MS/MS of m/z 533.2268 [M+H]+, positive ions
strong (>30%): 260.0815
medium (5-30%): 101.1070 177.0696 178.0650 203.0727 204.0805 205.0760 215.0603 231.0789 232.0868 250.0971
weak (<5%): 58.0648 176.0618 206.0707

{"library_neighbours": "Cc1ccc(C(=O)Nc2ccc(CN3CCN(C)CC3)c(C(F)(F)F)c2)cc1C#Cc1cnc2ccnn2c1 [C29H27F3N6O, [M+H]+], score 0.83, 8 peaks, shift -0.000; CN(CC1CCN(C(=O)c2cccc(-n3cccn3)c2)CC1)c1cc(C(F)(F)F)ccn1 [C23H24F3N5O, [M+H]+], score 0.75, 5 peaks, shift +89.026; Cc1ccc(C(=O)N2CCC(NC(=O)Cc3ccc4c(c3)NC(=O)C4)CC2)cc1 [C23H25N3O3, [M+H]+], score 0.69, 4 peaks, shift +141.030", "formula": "C29H27F3N6O", "smiles": "Cc1ccc(C(=O)Nc2ccc(CN3CCN(C)CC3)c(C(F)(F)F)c2)cc1C#Cc1cnc2[nH]ncc2c1", "instrument": "Orbitrap ID-X", "collision_energy": "NCE 60"}
